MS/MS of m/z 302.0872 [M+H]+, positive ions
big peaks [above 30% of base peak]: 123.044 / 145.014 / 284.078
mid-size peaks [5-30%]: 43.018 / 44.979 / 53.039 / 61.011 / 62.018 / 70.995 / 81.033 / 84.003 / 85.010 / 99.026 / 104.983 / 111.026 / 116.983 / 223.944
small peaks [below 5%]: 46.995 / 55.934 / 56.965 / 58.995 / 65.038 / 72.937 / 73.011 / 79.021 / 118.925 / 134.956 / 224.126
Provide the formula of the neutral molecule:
C13H19NO3S2
Assigned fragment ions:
284.078 C13H18NO2S2+, 145.014 C6H9S2+, 123.044 C7H7O2+
Calc. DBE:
5
What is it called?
N-[(6-Hydroxy-1,4-dithiepan-6-yl)methyl]-2,5-dimethylfuran-3-carboxamide
Tentative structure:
Cc1cc(C(=O)NCC2(O)CSCCSC2)c(C)o1
Which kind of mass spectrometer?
Orbitrap ID-X, MSn scans merged into one pseudo-MS2
Which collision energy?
stepped or merged NCE 15/20/40/60
